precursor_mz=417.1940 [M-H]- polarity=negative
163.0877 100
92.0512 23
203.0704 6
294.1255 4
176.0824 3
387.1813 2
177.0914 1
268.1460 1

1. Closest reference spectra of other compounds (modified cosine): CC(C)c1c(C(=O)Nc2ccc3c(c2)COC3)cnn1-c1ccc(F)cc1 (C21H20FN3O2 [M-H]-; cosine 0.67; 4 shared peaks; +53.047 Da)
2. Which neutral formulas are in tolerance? C13H29ClF2N8O3 (-1.5 ppm), C24H26N4O3 (+1.9 ppm), C15H33Cl2FN6O2 (-3.2 ppm), C22H33F3S2 (+8.8 ppm); 121 CHNOPSFCl formulas within 10 ppm
3. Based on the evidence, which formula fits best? C24H26N4O3
4. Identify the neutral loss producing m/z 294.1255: C7H9NO
5. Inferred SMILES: CN(CC(=O)Nc1ccccc1)C(=O)C1CCOC1c1cnn(Cc2ccccc2)c1
6. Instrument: Bruker timsTOF Pro 2
7. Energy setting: 40 eV
8. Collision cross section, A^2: 200.1
